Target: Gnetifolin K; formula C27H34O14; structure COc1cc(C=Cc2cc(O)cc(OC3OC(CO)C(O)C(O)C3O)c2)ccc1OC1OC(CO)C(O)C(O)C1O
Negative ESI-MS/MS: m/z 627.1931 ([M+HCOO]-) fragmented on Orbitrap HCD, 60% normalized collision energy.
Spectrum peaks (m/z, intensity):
180.057:3 197.060:7 224.047:10 240.042:2 241.050:81[C14H9O4-] 242.058:47[C14H10O4-]
255.065:6[C15H11O4-] 256.073:3[C15H12O4-] 257.081:100[C15H13O4-]
